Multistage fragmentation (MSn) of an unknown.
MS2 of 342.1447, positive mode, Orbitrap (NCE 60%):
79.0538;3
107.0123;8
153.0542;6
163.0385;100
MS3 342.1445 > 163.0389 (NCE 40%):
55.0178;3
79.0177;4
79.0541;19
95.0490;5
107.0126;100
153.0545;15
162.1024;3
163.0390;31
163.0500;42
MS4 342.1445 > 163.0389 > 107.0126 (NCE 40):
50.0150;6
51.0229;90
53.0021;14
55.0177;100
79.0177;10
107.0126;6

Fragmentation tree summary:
C18H20N3O4+ -(C9H13N3O)-> C9H7O3+ -(C3H4O)-> C6H3O2+
Adduct	[M+H]+
Formula	C18H19N3O4
Name	N-{2-[(2,3-dihydro-1,4-benzodioxin-6-ylcarbonyl)amino]ethyl}-6-methylpyridine-3-carboxamide
Smiles	c1nc(C)ccc1C(=O)NCCNC(=O)c1ccc2c(c1)OCCO2
